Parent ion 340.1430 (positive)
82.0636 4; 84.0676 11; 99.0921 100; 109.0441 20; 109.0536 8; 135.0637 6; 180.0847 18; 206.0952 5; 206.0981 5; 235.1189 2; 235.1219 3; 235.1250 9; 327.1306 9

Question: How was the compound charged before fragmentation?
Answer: [M+Na]+
Question: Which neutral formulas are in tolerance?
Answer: C17H20FN3O2 (-0.6 ppm), C12H21ClFN7 (+2.1 ppm), C17H23N3OS (-7.6 ppm), C13H16FN9 (+7.9 ppm), C9H21F2N5O5 (+8.5 ppm); 30 CHNOPSFCl formulas within 10 ppm
Question: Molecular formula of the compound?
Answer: C17H20FN3O2
Question: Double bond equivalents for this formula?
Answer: 9
Question: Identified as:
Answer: 2-(4-fluorophenyl)-1-{4-[(5-methyl-1,2-oxazol-3-yl)methyl]piperazin-1-yl}ethan-1-one
Question: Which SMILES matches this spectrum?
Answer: Cc1cc(CN2CCN(C(=O)Cc3ccc(F)cc3)CC2)no1
Question: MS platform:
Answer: Bruker timsTOF Pro 2
Question: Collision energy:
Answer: 40 eV
Question: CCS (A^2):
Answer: 169.7
